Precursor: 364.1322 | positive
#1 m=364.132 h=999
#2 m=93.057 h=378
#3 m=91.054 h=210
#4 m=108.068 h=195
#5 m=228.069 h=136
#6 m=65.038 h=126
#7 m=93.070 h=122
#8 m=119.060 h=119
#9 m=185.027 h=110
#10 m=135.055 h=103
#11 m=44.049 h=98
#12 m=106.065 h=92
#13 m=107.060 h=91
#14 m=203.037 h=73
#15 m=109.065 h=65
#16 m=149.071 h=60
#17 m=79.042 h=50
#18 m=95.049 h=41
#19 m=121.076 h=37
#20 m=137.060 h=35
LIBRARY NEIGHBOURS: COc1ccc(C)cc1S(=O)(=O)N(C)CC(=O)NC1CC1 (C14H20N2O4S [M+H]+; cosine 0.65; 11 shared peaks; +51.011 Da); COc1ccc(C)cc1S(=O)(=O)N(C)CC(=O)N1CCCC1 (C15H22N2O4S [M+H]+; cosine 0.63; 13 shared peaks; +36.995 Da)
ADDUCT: [M+H]+
CANDIDATE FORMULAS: C17H21N3O4S (-1.0 ppm), C11H20F3N3O7 (-1.1 ppm), C10H18FN9O3S (+3.3 ppm); 48 CHNOPSFCl formulas within 5 ppm
FORMULA: C17H21N3O4S
FRAGMENTS: 108.068 C6H8N2+; 93.057 C6H7N+; 91.054 C7H7+
RDBE: 9
SMILES: COc1ccc(C)cc1S(=O)(=O)N(C)CC(=O)NCc1ccncc1
INSTRUMENT: Orbitrap ID-X, MSn scans merged into one pseudo-MS2
COLLISION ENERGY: NCE 20/30/40/60 merged
